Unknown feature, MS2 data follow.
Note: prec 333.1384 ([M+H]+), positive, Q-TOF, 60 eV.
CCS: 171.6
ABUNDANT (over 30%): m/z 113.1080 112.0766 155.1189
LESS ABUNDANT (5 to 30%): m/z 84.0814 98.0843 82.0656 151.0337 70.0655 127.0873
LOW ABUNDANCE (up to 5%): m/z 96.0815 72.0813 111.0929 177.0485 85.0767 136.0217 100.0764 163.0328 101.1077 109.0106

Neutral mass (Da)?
332.1307
Which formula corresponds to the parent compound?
C16H20N4O2S
functional_groups:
amide; lactam; tertiary amine; benzene ring; thiazole
Propose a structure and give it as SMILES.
CC(C(=O)Nc1nc2ccccc2s1)N1CCC(=O)N(C)CC1
